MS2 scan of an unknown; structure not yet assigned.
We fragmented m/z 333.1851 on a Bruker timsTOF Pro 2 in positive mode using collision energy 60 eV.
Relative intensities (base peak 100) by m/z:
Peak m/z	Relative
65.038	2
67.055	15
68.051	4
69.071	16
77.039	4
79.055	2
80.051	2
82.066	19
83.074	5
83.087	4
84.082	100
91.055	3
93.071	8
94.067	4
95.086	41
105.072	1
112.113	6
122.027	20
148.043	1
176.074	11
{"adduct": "[M+H]+", "precursor_ion": "C15H29N2O4S+", "formula": "C15H28N2O4S", "rdbe": "3", "smiles": "CCS(=O)(=O)N1CCC(C(=O)NC2CCOC(C)(C)C2)CC1", "name": "N-(2,2-dimethyloxan-4-yl)-1-(ethanesulfonyl)piperidine-4-carboxamide"}
